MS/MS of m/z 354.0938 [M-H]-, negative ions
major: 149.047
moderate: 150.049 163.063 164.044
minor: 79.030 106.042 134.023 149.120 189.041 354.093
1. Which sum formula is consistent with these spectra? C13H12F3N7O2
2. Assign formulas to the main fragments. 164.044 C5H5F3N3-, 163.063 C7H7N4O-, 149.047 C6H5N4O-
3. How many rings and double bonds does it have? 10
4. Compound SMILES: Cn1nc(C(F)(F)F)cc1NC(=O)Cn1cnc2c(cnn2C)c1=O
5. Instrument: Bruker timsTOF Pro 2
6. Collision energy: 40 eV
7. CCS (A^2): 179.0
